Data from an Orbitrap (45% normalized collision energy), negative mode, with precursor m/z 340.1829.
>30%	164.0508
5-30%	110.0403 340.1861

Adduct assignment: [M-H]-. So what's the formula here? C20H24FN3O. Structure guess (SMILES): Cc1ccccc1N1CCN(CCC(=O)Nc2ccc(F)cc2)CC1.
